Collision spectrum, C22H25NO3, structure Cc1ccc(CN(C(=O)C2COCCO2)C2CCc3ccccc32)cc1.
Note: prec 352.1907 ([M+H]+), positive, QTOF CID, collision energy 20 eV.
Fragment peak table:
| m/z | rel. int. | ion |
|---|---|---|
| 105.070 | 100 | C8H9+ |
| 236.128 | 33 | C13H18NO3+ |
| 248.039 | 7 |  |
Ion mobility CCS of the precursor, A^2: 195.8
